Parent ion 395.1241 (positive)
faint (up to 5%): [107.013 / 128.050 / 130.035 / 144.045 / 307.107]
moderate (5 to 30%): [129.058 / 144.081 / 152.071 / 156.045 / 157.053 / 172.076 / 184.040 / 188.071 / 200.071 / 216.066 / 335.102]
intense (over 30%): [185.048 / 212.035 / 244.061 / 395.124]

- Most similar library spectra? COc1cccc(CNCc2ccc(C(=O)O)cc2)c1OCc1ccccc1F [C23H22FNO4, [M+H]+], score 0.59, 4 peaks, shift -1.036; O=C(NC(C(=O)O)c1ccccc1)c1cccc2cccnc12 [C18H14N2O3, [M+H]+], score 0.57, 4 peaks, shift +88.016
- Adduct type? [M+H]+
- Possible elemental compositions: C21H24ClFO2S (-0.3 ppm), C21H18N2O6 (+0.9 ppm), C16H21F3N2O4S (-1.5 ppm), C22H16F6 (+3.1 ppm), C10H24Cl2N6O6 (+8.6 ppm); 180 CHNOPSFCl formulas within 10 ppm
- Provide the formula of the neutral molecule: C21H18N2O6
- Which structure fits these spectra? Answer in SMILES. c12ccc(N3C(=O)c4ccccc4N4C(=O)CCC34C(=O)OC)cc1OCCO2
- Instrument: Bruker timsTOF Pro 2
- Energy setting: 20/40/60 eV combined
- CCS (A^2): 186.8
